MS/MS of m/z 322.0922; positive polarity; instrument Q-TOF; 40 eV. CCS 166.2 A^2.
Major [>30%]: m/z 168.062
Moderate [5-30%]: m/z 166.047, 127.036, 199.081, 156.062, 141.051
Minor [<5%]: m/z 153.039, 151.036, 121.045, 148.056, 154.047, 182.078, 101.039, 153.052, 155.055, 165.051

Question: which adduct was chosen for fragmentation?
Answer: [M+H]+
Question: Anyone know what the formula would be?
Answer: C13H17F2NO4S
Question: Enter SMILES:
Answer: COCCS(=O)(=O)N1CCOC(c2ccc(F)cc2F)C1
